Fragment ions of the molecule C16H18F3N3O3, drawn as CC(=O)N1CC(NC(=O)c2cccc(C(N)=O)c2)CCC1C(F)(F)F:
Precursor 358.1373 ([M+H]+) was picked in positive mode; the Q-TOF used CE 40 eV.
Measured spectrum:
92.051:6 103.019:4 120.045:11 133.029:6 148.040:100 152.069:55[C6H9F3N+] 165.067:5 341.112:13[C16H16F3N2O3+]
Ion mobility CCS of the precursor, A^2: 199.5
